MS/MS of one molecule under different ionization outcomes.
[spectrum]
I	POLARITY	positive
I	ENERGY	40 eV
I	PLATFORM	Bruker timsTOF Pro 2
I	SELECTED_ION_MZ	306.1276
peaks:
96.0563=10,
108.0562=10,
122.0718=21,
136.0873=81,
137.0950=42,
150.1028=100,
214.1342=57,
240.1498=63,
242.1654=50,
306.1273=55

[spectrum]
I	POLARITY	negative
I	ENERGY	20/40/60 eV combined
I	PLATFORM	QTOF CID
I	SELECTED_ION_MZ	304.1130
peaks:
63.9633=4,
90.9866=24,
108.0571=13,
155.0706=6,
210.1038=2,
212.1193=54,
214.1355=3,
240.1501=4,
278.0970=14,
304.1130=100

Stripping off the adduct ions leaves 305.1203 from 306.1276 as [M+H]+, 305.1203 from 304.1130 as [M-H]-.
Give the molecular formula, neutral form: C15H19N3O2S
Give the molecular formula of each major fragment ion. from the [M-H]- precursor, 278.0970 C13H16N3O2S-, 212.1193 C13H14N3-, 108.0571 C5H6N3-, 90.9866 C2H3O2S-, 63.9633 O2S-
SMILES: C1CS(=O)(=O)CCn2c(CCCc3ccccc3)nnc21
